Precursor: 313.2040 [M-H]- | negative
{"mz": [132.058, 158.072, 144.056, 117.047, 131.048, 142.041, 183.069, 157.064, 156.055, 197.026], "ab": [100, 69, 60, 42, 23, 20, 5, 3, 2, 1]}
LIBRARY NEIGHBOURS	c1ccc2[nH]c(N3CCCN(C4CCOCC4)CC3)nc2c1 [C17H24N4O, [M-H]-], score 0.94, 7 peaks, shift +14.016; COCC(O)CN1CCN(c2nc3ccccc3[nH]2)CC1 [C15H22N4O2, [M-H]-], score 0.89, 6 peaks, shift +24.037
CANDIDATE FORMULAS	C18H26N4O (+2.0 ppm), C16H31N2O2P (-3.3 ppm), C8H27FN10S (-3.9 ppm); 13 CHNOPSFCl formulas within 10 ppm
FORMULA	C18H26N4O
FRAGMENTS	158.072 C9H8N3-; 144.056 C8H6N3-; 142.041 C8H4N3-; 132.058 C7H6N3-; 117.047 C7H5N2-
SMILES	C=CCCC(O)CN1CCCN(c2nc3ccccc3[nH]2)CC1
NAME	1-[4-(1H-1,3-benzodiazol-2-yl)-1,4-diazepan-1-yl]hex-5-en-2-ol
INSTRUMENT	Bruker timsTOF Pro 2
COLLISION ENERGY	60 eV
CCS	175.2
